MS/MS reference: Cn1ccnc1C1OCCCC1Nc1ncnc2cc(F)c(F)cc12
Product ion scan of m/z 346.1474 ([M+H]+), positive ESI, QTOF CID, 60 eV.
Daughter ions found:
S over 30%: 83.061 / 137.072
M 5 to 30%: 95.061 / 96.069 / 109.040 / 109.077 / 123.056 / 165.027 / 165.103
W up to 5%: 81.046 / 107.061 / 135.092
